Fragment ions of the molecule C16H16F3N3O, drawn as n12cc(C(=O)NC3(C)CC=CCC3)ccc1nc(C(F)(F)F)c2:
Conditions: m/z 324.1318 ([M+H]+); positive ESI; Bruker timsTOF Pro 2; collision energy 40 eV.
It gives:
mass=230.054, i=100, assignment=C9H7F3N3O+; mass=210.048, i=75, assignment=C9H6F2N3O+; mass=185.033, i=9, assignment=C8H4F3N2+; mass=167.042, i=5; mass=324.133, i=3, assignment=C16H17F3N3O+;
mass=165.026, i=3, assignment=C8H3F2N2+
